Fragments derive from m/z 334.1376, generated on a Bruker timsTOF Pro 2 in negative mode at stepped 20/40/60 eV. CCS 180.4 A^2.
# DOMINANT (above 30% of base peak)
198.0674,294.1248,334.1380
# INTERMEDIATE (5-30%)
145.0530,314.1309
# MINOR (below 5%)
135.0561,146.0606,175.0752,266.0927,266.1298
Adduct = [M-H]-
Neutral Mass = 335.1445
Neutral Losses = FH (hydrogen fluoride) to 314.1309
Formula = C17H19F2N3O2
Groups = amide; benzene ring; piperidine; pyrazole
Smiles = C1CCN(C(=O)c2cc(=O)n(-c3ccc(C)cc3)[nH]2)C(C(F)F)C1
